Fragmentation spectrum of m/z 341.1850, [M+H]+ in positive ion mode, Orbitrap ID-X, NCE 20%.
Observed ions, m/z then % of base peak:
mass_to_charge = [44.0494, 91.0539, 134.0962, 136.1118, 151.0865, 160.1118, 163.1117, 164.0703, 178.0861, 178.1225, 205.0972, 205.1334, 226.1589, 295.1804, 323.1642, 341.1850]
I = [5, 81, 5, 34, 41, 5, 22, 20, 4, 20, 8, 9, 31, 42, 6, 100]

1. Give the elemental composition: C20H24N2O3
2. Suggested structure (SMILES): CCc1cccc(C)c1NC(=O)CC(NCc1ccccc1)C(=O)O
